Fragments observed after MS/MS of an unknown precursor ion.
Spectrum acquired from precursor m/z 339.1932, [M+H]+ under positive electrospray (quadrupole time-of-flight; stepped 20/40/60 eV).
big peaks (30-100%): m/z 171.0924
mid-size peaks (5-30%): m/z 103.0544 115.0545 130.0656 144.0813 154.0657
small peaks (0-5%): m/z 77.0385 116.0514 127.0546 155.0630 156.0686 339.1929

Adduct [M+H]+ -> M = 339.1932 - 1.0073 = 338.1859 Da
Searched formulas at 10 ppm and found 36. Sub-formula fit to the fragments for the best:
C18H22N6O +1.2 ppm, 96%
C15H23FN6O2 -2.2 ppm, 95%
C16H27N4O2P -3.7 ppm, 94%
C18H27FN2OS +9.2 ppm, 95%
Tie-break: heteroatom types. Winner C18H22N6O (+1.2 ppm, RDBE 11); runner-up C15H23FN6O2 needs more element kinds.
What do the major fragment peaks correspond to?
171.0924 C11H11N2+, loss of C7H12N4O
156.0686 C10H8N2+, loss of C8H15N4O
154.0657 C11H8N+, loss of C7H15N5O
Likely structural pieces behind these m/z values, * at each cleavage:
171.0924 *Cc1cn(C)nc1-c1ccccc1
156.0686 *c1cn(C)nc1-c1ccccc1
Hence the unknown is COC1CN(Cc2cn(C)nc2-c2ccccc2)CC1c1c[nH]nn1, corresponding to C18H22N6O.
Record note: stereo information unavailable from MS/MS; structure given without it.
